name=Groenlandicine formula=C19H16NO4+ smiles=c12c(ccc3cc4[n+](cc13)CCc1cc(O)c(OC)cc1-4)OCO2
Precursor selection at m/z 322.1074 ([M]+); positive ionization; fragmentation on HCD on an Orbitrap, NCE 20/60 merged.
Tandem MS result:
ms2 = [(222.092, 2, "C15H12NO+"), (249.079, 4, "C16H11NO2+"), (250.087, 17, "C16H12NO2+"), (251.094, 15, "C16H13NO2+"), (264.066, 2, "C16H10NO3+"), (277.074, 5, "C17H11NO3+"), (278.082, 16, "C17H12NO3+"), (279.090, 35, "C17H13NO3+"), (306.077, 4, "C18H12NO4+"), (307.084, 36, "C18H13NO4+"), (322.108, 100, "C19H16NO4+")]
